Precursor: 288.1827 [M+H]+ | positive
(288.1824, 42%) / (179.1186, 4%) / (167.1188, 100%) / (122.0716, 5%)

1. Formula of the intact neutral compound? C15H21N5O
2. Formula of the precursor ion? C15H22N5O+
3. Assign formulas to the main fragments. 179.1186 C10H15N2O+, 167.1188 C9H15N2O+, 122.0716 C6H8N3+
4. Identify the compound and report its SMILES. Cc1cnc(NCC2CCCOC2c2nccn2C)nc1
5. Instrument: Bruker timsTOF Pro 2
6. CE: 20 eV
7. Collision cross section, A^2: 165.4
